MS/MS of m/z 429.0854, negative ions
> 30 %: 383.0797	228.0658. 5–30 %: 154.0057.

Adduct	[M+HCOO]-
Formula	C20H17ClN2O4
Rdbe	13
Smiles	COC(=O)C(Cc1cc(=O)[nH]c2ccccc12)NC(=O)c1ccc(Cl)cc1
Name	Rebamipide methyl ester
Instrument	Orbitrap ID-X
Collision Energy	15% (normalized)
